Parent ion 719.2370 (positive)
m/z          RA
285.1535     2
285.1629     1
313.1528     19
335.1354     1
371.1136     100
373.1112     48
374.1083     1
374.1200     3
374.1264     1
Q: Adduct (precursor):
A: [2M+Na]+
Q: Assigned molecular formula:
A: C18H21ClN2O3
Q: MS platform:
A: Bruker timsTOF Pro 2
Q: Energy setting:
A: 40 eV
Q: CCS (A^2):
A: 240.5
